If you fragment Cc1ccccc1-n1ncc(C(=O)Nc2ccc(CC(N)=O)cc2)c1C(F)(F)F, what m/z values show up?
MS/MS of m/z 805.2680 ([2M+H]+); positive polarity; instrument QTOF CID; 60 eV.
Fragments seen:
253.0586:851  343.1192:87  358.1163:1000  366.1052:259  383.1311:260
